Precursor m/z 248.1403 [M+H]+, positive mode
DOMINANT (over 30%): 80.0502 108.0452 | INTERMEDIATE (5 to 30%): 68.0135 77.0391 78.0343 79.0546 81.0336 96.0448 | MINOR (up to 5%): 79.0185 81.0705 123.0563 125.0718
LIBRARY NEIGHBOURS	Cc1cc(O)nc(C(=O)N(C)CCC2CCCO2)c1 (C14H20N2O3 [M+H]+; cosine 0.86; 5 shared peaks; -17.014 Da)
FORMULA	C13H17N3O2
FRAGMENTS	108.0452 C6H6NO+; 96.0448 C5H6NO+; 81.0336 C5H5O+; 80.0502 C5H6N+; 79.0546 C6H7+; 78.0343 C5H4N+; 77.0391 C6H5+; 68.0135 C3H2NO+
SMILES	c1ncc(O)cc1CNC(=O)C1CC(N)C2CC12
INSTRUMENT	Bruker timsTOF Pro 2
COLLISION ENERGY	60 eV
CCS	164.9
